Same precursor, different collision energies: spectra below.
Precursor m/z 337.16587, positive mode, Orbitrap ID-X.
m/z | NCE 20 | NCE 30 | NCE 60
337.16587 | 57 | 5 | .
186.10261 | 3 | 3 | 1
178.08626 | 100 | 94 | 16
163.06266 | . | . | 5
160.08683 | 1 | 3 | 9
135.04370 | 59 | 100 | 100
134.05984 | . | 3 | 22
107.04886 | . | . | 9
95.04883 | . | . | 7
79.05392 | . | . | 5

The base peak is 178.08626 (C10H12NO2+) when the collision energy is low and 135.04370 (C8H7O2+) when it is high.
Question: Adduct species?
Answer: [M+H]+
Question: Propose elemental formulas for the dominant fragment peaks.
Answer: 178.08626 C10H12NO2+; 135.04370 C8H7O2+; 134.05984 C8H8NO+
Question: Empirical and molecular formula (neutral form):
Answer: C19H20N4O2
Question: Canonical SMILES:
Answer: COc1ccccc1C(=O)NCCn1nc(-c2cccnc2)cc1C
